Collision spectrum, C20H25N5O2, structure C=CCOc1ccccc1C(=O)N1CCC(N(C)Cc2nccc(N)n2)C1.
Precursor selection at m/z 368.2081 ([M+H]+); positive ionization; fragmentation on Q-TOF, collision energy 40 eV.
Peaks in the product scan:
96.056:0.14 105.070:0.50 109.064:0.94 115.055:0.25 121.029:0.16 133.029:0.80 133.065:0.50 137.083:0.21 139.098:0.33 161.060:1.00 163.098:0.20 234.136:0.17
